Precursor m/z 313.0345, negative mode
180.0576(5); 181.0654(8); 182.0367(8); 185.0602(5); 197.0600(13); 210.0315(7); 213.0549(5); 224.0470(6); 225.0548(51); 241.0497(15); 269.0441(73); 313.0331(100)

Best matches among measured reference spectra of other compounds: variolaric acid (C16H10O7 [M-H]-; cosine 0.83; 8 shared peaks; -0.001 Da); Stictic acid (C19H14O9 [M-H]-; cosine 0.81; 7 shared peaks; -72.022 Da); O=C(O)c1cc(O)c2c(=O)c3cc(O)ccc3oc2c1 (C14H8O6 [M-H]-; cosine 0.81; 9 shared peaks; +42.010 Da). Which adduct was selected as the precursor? [M-H]-. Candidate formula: C16H10O7. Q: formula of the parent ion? C16H9O7-. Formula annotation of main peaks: 269.0441 C15H9O5-, 241.0497 C14H9O4-, 225.0548 C14H9O3-. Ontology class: Benzenoids > Anthracenes > Anthracenecarboxylic acids and derivatives. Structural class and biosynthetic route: Polyketides / Polycyclic aromatic polyketides / Anthraquinones and anthrones. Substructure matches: carboxylic acid; ketone; phenol; benzene ring. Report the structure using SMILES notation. Cc1cc2c(c(O)c1C(=O)O)C(=O)c1c(O)cc(O)cc1C2=O. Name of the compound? Endocrocin. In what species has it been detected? Cortinarius sanguineus, Cortinarius cinnabarinus, among others. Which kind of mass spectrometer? Orbitrap ID-X. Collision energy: stepped or merged NCE 20/45/60.
